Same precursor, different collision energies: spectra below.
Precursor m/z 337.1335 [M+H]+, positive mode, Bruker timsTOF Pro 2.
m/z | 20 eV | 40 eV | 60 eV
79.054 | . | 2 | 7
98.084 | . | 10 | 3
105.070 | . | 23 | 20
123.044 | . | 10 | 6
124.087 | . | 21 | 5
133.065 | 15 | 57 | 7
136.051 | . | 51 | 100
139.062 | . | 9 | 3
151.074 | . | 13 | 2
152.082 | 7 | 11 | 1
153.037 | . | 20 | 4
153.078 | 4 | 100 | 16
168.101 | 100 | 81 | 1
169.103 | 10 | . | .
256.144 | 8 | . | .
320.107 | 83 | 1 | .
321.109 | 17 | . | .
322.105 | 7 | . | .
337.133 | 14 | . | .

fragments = 320.107 C15H18N3O3S+, 153.078 C6H9N4O+, 153.037 C8H9OS+, 152.082 C7H10N3O+, 136.051 C6H6N3O+, 124.087 C6H10N3+, 105.070 C8H9+
formula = C15H20N4O3S
smiles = Cc1ccc(S(=O)(=O)Nc2c(C(C)C)n[nH]c2C(N)=O)cc1C
name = 4-(3,4-dimethylbenzenesulfonamido)-3-(propan-2-yl)-1H-pyrazole-5-carboxamide
